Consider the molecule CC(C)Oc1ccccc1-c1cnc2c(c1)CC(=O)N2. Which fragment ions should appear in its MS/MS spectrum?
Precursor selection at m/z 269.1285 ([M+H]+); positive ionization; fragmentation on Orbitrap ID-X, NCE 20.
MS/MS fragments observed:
(269.1288, 1000) / (227.0818, 138) / (226.0742, 24)
